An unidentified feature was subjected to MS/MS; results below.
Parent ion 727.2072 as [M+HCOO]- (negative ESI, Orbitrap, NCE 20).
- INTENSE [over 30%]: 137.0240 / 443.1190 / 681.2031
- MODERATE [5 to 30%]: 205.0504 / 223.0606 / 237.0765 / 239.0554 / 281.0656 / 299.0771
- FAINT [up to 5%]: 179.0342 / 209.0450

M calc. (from [M+HCOO]-): 727.2072 - 44.9982 = 682.2090 Da
651 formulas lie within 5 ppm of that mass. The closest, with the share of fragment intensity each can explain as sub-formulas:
C28H38N6O10S2 -0.1 ppm, 100%
C39H30F4N2O5 -0.1 ppm, 100%
C37H27FN8O5 +0.2 ppm, 100%
C31H38O17 -2.8 ppm, 100%
Equal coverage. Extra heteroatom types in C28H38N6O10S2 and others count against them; C31H38O17 stands (-2.8 ppm, RDBE 13).
Fragment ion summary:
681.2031 C31H37O17-, loss of formic acid from the adduct (CH2O2)
443.1190 C19H23O12-, loss of C13H16O7
299.0771 C13H15O8-, loss of C19H24O11
281.0656 C13H13O7-, loss of C19H26O12
239.0554 C11H11O6-, loss of C21H28O13
223.0606 C11H11O5-, loss of C21H28O14
137.0240 C7H5O3-, loss of C25H34O16
Q: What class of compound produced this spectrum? Cinnamic acids and derivatives / Hydroxycinnamic acids and derivatives
Occurrence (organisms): Polygala tenuifolia, Polygala sibirica
On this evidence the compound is Tenuifoliside A (C31H38O17), SMILES COc1cc(C=CC(=O)OC2C(O)C(CO)OC2(CO)OC2OC(COC(=O)c3ccc(O)cc3)C(O)C(O)C2O)cc(OC)c1OC.
Stereochemistry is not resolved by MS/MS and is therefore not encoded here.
